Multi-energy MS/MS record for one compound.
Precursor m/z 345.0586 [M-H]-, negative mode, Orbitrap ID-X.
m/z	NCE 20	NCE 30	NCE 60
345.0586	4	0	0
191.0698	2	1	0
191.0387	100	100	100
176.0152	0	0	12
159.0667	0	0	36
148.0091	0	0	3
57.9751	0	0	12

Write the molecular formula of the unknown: C14H14N6OS2. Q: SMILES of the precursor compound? c1(SCc2csc(NC(C)=O)n2)nnc(-c2ccncc2)n1C.
